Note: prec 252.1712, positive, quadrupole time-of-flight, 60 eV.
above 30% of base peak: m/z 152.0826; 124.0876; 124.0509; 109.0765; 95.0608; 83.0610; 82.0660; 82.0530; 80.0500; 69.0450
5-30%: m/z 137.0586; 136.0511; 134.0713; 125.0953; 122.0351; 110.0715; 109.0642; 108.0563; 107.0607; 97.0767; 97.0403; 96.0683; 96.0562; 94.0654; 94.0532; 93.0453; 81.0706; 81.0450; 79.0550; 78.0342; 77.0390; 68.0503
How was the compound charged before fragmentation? [M+H]+
Assigned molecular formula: C13H21N3O2
Predicted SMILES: CCc1nn(C)cc1NC(=O)C1CCCOC1C
Q: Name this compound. N-(3-ethyl-1-methyl-1H-pyrazol-4-yl)-2-methyloxane-3-carboxamide
